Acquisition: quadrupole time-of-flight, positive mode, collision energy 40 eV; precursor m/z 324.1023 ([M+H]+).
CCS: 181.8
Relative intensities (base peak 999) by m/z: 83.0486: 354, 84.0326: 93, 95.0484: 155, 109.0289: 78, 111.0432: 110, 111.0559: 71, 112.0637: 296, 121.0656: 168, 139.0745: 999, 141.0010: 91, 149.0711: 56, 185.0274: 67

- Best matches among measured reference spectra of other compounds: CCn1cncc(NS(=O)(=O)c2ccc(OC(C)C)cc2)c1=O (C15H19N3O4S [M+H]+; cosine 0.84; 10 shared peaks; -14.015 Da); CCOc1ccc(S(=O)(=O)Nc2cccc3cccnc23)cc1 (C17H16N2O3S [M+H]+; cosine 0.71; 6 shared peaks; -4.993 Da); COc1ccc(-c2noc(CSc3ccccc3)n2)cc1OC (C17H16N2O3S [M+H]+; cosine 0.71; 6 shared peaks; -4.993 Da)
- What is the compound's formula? C14H17N3O4S
- For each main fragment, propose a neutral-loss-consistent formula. 185.0274 C8H9O3S+; 141.0010 C6H5O2S+; 121.0656 C8H9O+; 111.0559 C5H7N2O+; 95.0484 C6H7O+
- How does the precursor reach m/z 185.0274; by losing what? C6H9N3O
- Inferred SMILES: CCOc1ccc(S(=O)(=O)Nc2cncn(CC)c2=O)cc1
